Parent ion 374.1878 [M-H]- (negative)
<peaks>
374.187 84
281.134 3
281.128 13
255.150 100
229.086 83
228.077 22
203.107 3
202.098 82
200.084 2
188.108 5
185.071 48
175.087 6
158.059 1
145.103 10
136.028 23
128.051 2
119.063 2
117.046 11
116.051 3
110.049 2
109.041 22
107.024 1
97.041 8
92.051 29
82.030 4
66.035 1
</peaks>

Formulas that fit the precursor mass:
C23H25N3O2 (+1.1 ppm), C11H29N5O9 (-3.9 ppm), C13H32ClFN5O2P (-4.1 ppm), C18H31FNO4P (-6.4 ppm), C18H23F2N7 (-8.6 ppm); 61 CHNOPSFCl formulas within 10 ppm
What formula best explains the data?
C23H25N3O2
Main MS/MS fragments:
229.086 C12H11N3O2-, 202.098 C11H12N3O-, 185.071 C11H9N2O-, 136.028 C6H4N2O2-, 92.051 C6H6N-
Which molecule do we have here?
2-cyclopropyl-N-[(2-methyl-5-oxo-1-phenyl-2,5-dihydro-1H-pyrazol-3-yl)methyl]-2-(4-methylphenyl)acetamide
Structure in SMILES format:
Cc1ccc(C(C(=O)NCc2cc(=O)n(-c3ccccc3)n2C)C2CC2)cc1
Which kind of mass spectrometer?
Bruker timsTOF Pro 2
Which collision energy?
stepped 20/40/60 eV
CCS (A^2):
205.9
